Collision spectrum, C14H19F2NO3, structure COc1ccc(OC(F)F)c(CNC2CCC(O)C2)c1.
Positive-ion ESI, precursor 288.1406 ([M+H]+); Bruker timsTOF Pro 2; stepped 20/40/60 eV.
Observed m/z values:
**m (5-30%)** 83.0296 96.0373 91.0547 [C7H7+] 137.0601 [C8H9O2+]
**s (>30%)** 288.1412 [C14H20F2NO3+] 187.0569 [C9H9F2O2+] 139.0557 [C8H8FO+] 109.0451 [C7H6F+]
